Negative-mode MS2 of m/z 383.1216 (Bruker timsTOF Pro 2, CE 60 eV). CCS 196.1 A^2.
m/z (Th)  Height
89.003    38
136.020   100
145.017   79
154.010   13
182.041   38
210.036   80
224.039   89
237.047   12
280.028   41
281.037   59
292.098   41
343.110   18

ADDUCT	[M-H]-
FORMULA	C21H18F2N2O3
PRECURSOR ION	C21H17F2N2O3-
FRAGMENTS	343.110 C21H15N2O3-; 281.037 C15H6FN2O3-; 237.047 C14H6FN2O-; 210.036 C13H5FNO-; 182.041 C12H5FN-; 145.017 C8H3NO2-; 136.020 C7H3FNO-
GROUPS	amide; imide; benzene ring; aryl fluoride
SMILES	O=C(Nc1cc(F)ccc1F)c1ccc2c(c1)C(=O)N(C1CCCCC1)C2=O
NAME	2-cyclohexyl-N-(2,5-difluorophenyl)-1,3-dioxo-2,3-dihydro-1H-isoindole-5-carboxamide
